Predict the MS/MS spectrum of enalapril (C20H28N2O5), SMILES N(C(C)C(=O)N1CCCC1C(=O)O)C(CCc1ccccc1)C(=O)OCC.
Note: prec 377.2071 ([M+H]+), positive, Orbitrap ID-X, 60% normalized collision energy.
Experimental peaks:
mass: 44.049; 45.033; 56.049; 70.065; 73.065; 91.054; 102.055; 116.071; 117.070; 130.086; 134.097; 160.112
rel_int: 15; 10; 31; 5; 7; 60; 22; 3; 100; 26; 14; 30
